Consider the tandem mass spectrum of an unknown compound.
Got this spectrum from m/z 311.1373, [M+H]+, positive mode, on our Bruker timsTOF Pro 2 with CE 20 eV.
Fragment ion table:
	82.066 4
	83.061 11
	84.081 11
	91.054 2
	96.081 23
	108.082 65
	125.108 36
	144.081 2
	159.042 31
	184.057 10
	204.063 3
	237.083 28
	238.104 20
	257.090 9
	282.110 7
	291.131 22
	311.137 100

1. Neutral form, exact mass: 310.1293
2. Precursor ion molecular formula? C16H18F3N2O+
3. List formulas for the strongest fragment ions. 291.131 C16H17F2N2O+, 238.104 C13H14F2NO+, 237.083 C12H11F2N2O+, 159.042 C8H6F3+, 125.108 C7H13N2+, 96.081 C6H10N+, 84.081 C5H10N+, 83.061 C4H7N2+
4. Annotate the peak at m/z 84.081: C5H10N+
5. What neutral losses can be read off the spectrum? FH (hydrogen fluoride) to 291.131
6. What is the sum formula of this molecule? C16H17F3N2O
7. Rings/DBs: 8
8. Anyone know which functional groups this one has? amide, nitrile, benzene ring, trifluoromethyl
9. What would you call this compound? N-(2-cyanoethyl)-N-(cyclopropylmethyl)-2-[3-(trifluoromethyl)phenyl]acetamide
10. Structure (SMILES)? N#CCCN(CC1CC1)C(=O)Cc1cccc(C(F)(F)F)c1
